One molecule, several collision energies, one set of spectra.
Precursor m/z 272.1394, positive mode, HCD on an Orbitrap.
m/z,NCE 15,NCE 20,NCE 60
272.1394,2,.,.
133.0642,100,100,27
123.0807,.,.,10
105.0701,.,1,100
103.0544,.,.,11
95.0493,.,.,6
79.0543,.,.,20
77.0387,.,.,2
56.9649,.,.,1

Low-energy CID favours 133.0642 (C9H9O+), whereas high-energy CID favours 105.0701 (C8H9+).
{"adduct": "[M+H]+", "fragments": "133.0642 C9H9O+, 105.0701 C8H9+, 103.0544 C8H7+", "formula": "C15H17N3O2", "smiles": "Cc1cccc(C(=O)NCc2noc(C3CC3)n2)c1C"}
